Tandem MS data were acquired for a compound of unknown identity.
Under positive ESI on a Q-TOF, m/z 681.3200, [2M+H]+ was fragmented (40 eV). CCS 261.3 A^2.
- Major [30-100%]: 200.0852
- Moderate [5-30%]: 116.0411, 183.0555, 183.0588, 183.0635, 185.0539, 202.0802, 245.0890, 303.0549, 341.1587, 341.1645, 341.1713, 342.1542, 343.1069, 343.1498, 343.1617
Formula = C17H25ClN2O3
Smiles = CCOc1ccc(Cl)cc1CCNC(=O)NC1CCC(O)CC1
